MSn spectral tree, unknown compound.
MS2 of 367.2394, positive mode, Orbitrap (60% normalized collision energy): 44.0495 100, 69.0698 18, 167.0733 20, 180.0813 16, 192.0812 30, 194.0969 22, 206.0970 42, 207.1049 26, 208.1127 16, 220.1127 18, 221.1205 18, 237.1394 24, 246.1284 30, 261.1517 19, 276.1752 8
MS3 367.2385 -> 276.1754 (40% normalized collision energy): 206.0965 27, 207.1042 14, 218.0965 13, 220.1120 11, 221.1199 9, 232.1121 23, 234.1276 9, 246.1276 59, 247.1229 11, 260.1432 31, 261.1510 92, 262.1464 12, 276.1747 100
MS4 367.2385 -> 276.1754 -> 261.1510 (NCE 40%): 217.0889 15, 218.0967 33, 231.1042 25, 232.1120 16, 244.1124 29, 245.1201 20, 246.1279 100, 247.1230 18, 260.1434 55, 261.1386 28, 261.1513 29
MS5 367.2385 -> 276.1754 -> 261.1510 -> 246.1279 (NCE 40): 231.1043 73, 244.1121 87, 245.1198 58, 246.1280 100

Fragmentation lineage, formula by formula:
C23H31N2O2+ -(C3H9NO2)-> C20H22N+ -(CH3)-> C19H19N+ -(CH3)-> C18H16N+
Identify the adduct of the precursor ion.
[M+H]+
What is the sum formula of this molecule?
C23H30N2O2
Structure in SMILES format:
C=CC(C)(C)c1[nH]c2cccc3c2c1CC1C3C(OC(C)=O)C(C)CN1C
Molecule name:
Fumigaclavine C
Taxonomic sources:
Aspergillus fumigatus, Aspergillus sydowii
